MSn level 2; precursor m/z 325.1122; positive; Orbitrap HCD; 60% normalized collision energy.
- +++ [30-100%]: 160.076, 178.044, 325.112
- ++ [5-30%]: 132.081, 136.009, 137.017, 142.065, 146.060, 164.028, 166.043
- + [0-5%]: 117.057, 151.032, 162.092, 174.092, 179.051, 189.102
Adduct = [M+H]+
Formula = C17H16N4OS
Smiles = O=c1cccc2n1CC1CC2CN(c2nc3cnccc3s2)C1
